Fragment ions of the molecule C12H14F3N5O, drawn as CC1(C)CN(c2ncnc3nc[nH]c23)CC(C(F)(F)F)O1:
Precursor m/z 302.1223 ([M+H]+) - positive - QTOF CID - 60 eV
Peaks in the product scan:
    92.028 144
    94.041 221
    108.044 847
    110.036 169
    119.036 578 = C5H3N4+
    120.043 388
    121.051 364 = C5H5N4+
    134.061 129
    135.058 264
    136.031 133
    147.068 182
    148.063 999
    160.062 191
    161.079 155
    162.081 122
    163.042 329
    173.081 120 = C9H9N4+
    174.078 460
    188.094 100
    190.053 238 = C8H5FN5+
Collision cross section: 167.3
